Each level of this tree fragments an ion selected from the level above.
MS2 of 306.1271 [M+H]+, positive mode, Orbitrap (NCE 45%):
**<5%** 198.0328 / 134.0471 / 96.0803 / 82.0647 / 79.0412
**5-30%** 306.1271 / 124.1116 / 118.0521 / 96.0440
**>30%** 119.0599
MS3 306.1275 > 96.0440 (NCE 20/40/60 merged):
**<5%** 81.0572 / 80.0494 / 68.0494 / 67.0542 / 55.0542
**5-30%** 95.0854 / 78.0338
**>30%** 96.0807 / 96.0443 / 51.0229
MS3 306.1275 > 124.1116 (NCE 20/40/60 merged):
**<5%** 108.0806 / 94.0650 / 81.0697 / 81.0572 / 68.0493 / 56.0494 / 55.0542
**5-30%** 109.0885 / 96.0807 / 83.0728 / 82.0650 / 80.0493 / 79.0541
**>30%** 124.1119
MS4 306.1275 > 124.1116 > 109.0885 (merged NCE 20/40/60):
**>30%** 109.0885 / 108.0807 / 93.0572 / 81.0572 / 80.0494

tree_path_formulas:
C15H20N3O2S+ -(C7H6N2O2S)-> C8H14N+ -(CH3)-> C7H11N+
formula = C15H19N3O2S
smiles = c1ccc2ncc(S(=O)(=O)N3CCCC(C4CC4)C3)n2c1
